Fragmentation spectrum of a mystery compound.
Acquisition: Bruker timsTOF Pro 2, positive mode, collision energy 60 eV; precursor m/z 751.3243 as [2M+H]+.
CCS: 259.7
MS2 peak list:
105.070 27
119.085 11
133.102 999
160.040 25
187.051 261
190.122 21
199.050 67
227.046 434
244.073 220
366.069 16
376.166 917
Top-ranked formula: C22H21N3O3. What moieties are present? amide; benzene ring; furan; pyrimidine. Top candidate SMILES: Cc1ccc(C)c(C(C)NC(=O)Cn2cnc3c(oc4ccccc43)c2=O)c1.
